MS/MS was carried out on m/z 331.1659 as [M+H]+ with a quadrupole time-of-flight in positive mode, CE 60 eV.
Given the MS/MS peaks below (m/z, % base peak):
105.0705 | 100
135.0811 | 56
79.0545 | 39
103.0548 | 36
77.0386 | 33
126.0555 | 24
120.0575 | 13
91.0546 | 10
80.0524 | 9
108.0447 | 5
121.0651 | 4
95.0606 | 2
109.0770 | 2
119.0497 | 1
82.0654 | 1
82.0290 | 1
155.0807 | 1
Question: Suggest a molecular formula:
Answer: C18H22N2O4
Question: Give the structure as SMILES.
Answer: COc1ccccc1C(C)CC(=O)N1CC(c2cc(CO)on2)C1
